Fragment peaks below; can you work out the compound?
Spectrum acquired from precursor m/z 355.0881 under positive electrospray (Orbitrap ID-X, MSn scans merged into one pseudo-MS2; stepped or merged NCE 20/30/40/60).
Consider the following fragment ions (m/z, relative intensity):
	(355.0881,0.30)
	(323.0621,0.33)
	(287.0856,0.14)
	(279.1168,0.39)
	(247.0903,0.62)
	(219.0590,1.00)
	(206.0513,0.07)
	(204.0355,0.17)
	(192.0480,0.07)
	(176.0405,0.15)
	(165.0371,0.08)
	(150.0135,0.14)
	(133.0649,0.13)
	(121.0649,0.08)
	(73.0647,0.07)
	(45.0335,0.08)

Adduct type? [M+H]+
Top-ranked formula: C16H19ClN2O3S
Into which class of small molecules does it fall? Benzenoids > Phenol ethers > Anisoles
Connectivity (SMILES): COCCCN(C(=O)CCl)c1nc(-c2ccc(OC)cc2)cs1
